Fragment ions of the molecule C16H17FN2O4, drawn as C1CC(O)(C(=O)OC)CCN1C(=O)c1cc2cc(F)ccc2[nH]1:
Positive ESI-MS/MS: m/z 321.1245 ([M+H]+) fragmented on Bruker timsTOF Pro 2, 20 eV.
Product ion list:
110.0605 2 C6H8NO+
113.0602 6 C6H9O2+
142.0867 13 C7H12NO2+
158.0816 2 C7H12NO3+
160.0972 100 C7H14NO3+
162.0351 21 C9H5FNO+
186.0765 7 C8H12NO4+
321.1249 13 C16H18FN2O4+
